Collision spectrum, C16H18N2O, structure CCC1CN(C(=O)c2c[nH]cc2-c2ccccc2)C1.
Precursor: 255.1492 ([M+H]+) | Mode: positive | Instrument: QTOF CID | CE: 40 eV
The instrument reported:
> 30 %: 115.0552,142.0662 [C10H8N+],170.0611 [C11H8NO+] | ≤ 5 %: 69.0704 [C5H9+],70.0293 [C3H4NO+],86.0972 [C5H12N+]
Ion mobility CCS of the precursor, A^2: 159.9
